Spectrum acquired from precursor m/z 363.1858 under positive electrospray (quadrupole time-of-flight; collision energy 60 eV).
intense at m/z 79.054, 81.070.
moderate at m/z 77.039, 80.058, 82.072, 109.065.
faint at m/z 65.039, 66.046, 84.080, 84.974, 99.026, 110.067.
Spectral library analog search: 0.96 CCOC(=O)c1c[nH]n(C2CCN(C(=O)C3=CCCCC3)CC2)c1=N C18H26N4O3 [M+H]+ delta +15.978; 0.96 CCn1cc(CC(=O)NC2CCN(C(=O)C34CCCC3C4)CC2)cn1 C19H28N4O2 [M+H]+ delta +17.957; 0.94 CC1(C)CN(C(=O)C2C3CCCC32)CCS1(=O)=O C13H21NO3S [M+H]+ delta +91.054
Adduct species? [M+H]+
Top-ranked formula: C18H26N4O2S
Resolved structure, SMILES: CC(C)c1nnsc1C(=O)NC1CCN(C(=O)C23CCCC2C3)CC1
